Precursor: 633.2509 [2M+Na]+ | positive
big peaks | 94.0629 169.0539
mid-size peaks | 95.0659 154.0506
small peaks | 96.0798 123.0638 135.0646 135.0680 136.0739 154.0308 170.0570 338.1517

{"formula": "C14H19N5OS", "precursor_ion": "C28H38N10NaO2S2+", "fragments": "154.0308 C5H9NNaOS+, 136.0739 C6H11NNaO+, 94.0629 C4H9NNa+", "smiles": "CCC(C)NC(=O)CSc1nnnn1-c1ccc(C)cc1", "instrument": "Bruker timsTOF Pro 2", "collision_energy": "60 eV", "ccs": "258.5"}
